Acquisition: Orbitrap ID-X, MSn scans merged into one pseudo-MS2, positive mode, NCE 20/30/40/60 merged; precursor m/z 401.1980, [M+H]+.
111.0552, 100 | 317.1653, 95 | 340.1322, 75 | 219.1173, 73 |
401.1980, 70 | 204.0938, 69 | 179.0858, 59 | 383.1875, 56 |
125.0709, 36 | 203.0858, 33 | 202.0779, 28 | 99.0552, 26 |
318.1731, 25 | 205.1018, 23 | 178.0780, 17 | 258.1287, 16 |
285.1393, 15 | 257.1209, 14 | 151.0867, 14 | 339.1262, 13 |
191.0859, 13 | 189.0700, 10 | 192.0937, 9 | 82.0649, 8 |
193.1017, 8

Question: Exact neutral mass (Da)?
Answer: 400.1899
Question: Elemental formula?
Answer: C24H24N4O2
Question: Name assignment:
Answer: SHIN1
Question: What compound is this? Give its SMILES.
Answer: Cc1[nH]nc2c1C(c1cc(CO)cc(-c3ccccc3)c1)(C(C)C)C(C#N)=C(N)O2
